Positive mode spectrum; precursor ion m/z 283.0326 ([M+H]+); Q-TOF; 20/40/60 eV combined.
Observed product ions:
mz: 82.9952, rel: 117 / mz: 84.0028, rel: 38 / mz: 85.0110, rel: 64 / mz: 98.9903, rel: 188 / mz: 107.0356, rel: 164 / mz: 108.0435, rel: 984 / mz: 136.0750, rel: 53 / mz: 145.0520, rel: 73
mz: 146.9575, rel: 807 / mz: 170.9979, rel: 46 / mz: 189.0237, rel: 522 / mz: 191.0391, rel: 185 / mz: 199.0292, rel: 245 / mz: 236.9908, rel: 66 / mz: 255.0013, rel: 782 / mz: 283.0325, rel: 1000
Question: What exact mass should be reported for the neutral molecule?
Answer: 282.0245
Question: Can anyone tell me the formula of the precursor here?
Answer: C10H11N4O2S2+
Question: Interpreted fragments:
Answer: 255.0013 C8H7N4O2S2+, 236.9908 C8H5N4OS2+, 199.0292 C6H7N4O2S+, 170.9979 C4H3N4O2S+, 146.9575 C4H3O2S2+, 107.0356 C4H3N4+, 85.0110 C4H5S+, 82.9952 C4H3S+
Question: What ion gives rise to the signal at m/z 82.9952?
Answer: C4H3S+
Question: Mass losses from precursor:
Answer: C2H4 (ethylene) to 255.0013
Question: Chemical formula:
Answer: C10H10N4O2S2
Question: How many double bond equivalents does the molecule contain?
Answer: 8
Question: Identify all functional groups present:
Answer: nitrile; sulfonamide; thiophene; pyrazole
Question: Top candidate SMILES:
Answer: CCn1ncc(C#N)c1NS(=O)(=O)c1cccs1
Question: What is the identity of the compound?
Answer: N-(4-cyano-1-ethyl-1H-pyrazol-5-yl)thiophene-2-sulfonamide
